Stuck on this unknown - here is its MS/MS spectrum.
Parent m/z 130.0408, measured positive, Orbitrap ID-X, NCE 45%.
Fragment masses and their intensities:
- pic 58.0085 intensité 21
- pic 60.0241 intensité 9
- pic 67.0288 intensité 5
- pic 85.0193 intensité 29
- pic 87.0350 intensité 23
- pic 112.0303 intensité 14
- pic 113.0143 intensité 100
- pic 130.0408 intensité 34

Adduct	[M+H]+
Neutral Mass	129.0338
Precursor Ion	C4H5FN3O+
Fragments	113.0143 C4H2FN2O+, 112.0303 C4H3FN3+, 87.0350 C3H4FN2+, 85.0193 C3H2FN2+, 67.0288 C3H3N2+
Neutral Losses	H3N (ammonia) to 113.0143; H2O (water) to 112.0303
Formula	C4H4FN3O
Rdbe	4
Class	Pyrimidines and pyrimidine derivatives
Groups	pyrimidine; aryl fluoride
Smiles	Nc1[nH]c(=O)ncc1F
Name	5-Fluorocytosine
